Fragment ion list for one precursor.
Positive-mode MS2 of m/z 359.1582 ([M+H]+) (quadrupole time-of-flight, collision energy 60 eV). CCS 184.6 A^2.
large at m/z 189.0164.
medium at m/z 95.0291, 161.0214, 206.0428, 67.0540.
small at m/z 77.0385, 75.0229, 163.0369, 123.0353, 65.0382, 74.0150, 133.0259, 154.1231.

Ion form [M+H]+; neutral M computed as 359.1582 - 1.0073 = 358.1509.
Formula: C17H21F3N2O3, +1.4 ppm, RDBE 7 (one of 74 candidates at 10 ppm).
Fragment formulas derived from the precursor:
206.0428 C8H7F3NO2+, loss of C9H15NO
189.0164 C8H4F3O2+, loss of C9H18N2O
161.0214 C7H4F3O+, loss of C10H18N2O2
77.0385 C6H5+, loss of C11H17F3N2O3; phenyl
67.0540 C5H7+, loss of C12H15F3N2O3
Which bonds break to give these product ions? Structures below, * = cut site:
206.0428 *NC(=O)c1ccc(OC(F)(F)F)cc1
189.0164 *C(=O)c1ccc(OC(F)(F)F)cc1
161.0214 *c1ccc(OC(F)(F)F)cc1
77.0385 *c1ccc(*)cc1
In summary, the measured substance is C1(N2CCC(O)C2)CCCC1NC(=O)c1ccc(OC(F)(F)F)cc1, of composition C17H21F3N2O3.
